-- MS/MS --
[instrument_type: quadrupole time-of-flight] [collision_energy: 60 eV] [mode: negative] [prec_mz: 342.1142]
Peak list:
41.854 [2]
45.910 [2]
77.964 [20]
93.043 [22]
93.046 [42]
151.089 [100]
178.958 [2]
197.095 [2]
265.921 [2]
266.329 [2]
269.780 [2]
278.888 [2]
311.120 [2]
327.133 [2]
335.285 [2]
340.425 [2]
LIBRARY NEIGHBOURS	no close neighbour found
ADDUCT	[M-H]-
NEUTRAL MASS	343.1202
CANDIDATE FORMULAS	C14H21N3O5S (+3.7 ppm), C13H24Cl2FN3O2 (-4.3 ppm), C15H22NO6P (+8.8 ppm); 66 CHNOPSFCl formulas within 10 ppm
FORMULA	C14H21N3O5S
SMILES	O=C(O)C1CCCN(S(=O)(=O)c2cnn(C3CCOCC3)c2)C1
